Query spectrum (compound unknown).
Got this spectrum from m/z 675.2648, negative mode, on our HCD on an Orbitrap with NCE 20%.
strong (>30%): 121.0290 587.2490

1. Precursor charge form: [M+HCOO]-
2. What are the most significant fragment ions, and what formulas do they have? 587.2490 C31H39O11-; 121.0290 C7H5O2-
3. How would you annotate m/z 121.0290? C7H5O2-
4. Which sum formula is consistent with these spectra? C33H42O12
5. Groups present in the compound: ester, alcohol, benzene ring
6. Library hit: 9-Dihydro-13-acetylbaccatin III
7. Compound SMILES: CC(=O)OC1CC2(O)C(OC(=O)c3ccccc3)C3C4(OC(C)=O)COC4CC(O)C3(C)C(O)C(OC(C)=O)C(=C1C)C2(C)C
8. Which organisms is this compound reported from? Taxus wallichiana
